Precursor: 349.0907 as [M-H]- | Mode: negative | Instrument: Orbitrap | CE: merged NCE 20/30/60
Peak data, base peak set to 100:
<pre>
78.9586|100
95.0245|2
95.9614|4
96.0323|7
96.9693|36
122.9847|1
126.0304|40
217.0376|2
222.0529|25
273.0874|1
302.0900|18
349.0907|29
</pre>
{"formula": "C11H19N4O7P", "diagnostic_ions": "96.9693 = dihydrogen phosphate; 78.9586 = metaphosphate", "name": "Dextrorotation nimorazole phosphate ester", "smiles": "Cc1ncc([N+](=O)[O-])n1CC(CN1CCOCC1)OP(=O)(O)O"}
